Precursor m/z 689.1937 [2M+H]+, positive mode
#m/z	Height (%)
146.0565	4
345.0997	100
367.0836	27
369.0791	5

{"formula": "C15H18ClFN2O4", "precursor_ion": "C30H37Cl2F2N4O8+", "instrument": "Bruker timsTOF Pro 2", "collision_energy": "40 eV", "ccs": "246.2"}
